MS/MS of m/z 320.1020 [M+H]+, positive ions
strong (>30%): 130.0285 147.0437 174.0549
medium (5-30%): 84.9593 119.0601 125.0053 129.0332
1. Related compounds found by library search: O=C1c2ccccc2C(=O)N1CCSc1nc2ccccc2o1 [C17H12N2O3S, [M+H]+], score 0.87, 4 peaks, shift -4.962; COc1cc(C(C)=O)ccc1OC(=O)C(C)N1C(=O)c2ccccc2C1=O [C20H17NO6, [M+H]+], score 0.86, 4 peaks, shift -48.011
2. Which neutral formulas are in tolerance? C9H19ClFN3O6 (+0.3 ppm), C14H17F3NO2P (-0.6 ppm), C8H19FN3O7P (+0.8 ppm), C15H17ClF3NO (-1.1 ppm), C18H13N3O3 (-3.0 ppm); 32 CHNOPSFCl formulas within 5 ppm
3. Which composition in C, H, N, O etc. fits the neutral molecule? C18H13N3O3
4. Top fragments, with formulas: 174.0549 C10H8NO2+; 130.0285 C8H4NO+; 129.0332 C9H5O+
5. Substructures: amide, imide, nitrile, benzene ring
6. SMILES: CC(C(=O)Nc1ccccc1C#N)N1C(=O)c2ccccc2C1=O
7. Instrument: Orbitrap ID-X
8. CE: NCE 60
